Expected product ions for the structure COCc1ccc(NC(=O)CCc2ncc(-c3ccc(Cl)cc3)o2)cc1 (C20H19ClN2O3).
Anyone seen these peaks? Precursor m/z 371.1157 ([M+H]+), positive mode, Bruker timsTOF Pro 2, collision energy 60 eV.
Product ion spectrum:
Mz:89.0387 intensity:21 ion:C7H5+
Mz:101.0389 intensity:60 ion:C8H5+
Mz:102.0467 intensity:140 ion:C8H6+
Mz:115.0560 intensity:37
Mz:116.0630 intensity:45
Mz:137.0154 intensity:999
Mz:138.9956 intensity:84
Mz:143.0730 intensity:27 ion:C10H9N+
Mz:192.0213 intensity:103 ion:C10H7ClNO+
Collision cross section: 198.5
